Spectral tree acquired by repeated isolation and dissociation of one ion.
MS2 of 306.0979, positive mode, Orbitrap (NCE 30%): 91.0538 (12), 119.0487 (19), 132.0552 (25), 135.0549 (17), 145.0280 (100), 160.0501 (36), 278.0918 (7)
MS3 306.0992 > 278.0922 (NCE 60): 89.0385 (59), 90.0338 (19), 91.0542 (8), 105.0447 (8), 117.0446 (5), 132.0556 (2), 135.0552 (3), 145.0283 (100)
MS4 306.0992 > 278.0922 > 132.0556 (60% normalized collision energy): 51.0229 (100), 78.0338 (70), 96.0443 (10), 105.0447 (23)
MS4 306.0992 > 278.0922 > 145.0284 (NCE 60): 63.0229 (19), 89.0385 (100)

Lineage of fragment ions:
C16H12N5O2+ -(N2)-> C16H12N3O2+ -(C7H7N3)-> C9H5O2+
Adduct	[M+H]+
Formula	C16H11N5O2
Smiles	O=C(Nc1cccc(-c2nn[nH]n2)c1)c1cc2ccccc2o1
